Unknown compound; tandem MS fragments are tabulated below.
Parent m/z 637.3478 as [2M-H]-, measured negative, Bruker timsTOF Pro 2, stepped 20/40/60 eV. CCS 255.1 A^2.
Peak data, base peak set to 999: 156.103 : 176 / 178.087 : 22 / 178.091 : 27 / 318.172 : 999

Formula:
C18H25NO4
Can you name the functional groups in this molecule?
carboxylic acid, amide, benzene ring
Can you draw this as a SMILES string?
Cc1ccccc1C(CC(=O)O)NC(=O)CCC1CCOCC1
